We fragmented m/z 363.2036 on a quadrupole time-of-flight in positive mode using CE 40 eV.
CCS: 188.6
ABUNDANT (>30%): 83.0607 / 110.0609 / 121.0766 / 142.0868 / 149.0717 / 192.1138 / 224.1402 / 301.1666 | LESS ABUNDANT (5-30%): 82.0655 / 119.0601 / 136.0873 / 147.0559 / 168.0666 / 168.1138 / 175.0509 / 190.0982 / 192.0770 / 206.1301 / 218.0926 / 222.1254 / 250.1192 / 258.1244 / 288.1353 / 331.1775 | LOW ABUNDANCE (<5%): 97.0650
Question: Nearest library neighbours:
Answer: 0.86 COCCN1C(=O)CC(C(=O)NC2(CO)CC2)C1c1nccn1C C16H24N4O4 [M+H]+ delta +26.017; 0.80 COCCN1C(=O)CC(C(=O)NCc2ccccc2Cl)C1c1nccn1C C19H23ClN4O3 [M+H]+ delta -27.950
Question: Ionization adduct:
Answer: [M+H]+
Question: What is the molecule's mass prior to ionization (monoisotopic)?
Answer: 362.1954
Question: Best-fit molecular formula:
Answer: C18H26N4O4
Question: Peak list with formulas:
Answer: 301.1666 C16H21N4O2+; 224.1402 C11H18N3O2+; 192.1138 C10H14N3O+; 149.0717 C8H9N2O+; 142.0868 C7H12NO2+; 121.0766 C7H9N2+; 110.0609 C6H8NO+; 83.0607 C4H7N2+
Question: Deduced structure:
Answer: COCCN1C(=O)CC(C(=O)NCC2=CCCOC2)C1c1nccn1C
